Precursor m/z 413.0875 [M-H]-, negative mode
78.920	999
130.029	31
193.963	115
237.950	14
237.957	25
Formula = C21H23BrN2O2
Precursor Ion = C21H22BrN2O2-
Smiles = O=C(NCC(=O)N1CCC(Cc2ccccc2)CC1)c1ccc(Br)cc1
Name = N-[2-(4-benzylpiperidin-1-yl)-2-oxoethyl]-4-bromobenzamide
Instrument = Bruker timsTOF Pro 2
Collision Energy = 60 eV
Ccs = 193.5
